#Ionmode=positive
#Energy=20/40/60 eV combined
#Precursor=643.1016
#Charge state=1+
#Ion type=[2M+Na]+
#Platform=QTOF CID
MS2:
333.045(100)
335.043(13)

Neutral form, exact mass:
310.0558
Assigned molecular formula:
C12H14N4O2S2
